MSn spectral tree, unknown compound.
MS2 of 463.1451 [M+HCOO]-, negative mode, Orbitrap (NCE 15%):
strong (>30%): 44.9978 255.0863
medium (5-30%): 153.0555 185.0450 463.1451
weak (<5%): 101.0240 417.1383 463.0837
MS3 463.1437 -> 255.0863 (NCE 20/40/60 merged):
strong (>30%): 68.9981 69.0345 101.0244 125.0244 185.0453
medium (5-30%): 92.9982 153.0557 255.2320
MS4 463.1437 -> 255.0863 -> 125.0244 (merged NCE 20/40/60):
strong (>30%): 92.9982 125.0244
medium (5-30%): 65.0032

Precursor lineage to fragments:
C19H27O13- -(C7H12O7)-> C12H15O6- -(C6H10O3)-> C6H5O3-
Formula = C18H26O11
Np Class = Terpenoids; Monoterpenoids
Smiles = CC=C1C(OC2OC(CO)C(O)C(O)C2O)OC=C(C(=O)OC)C1CC(=O)OC
Name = oleoside dimethyl ester
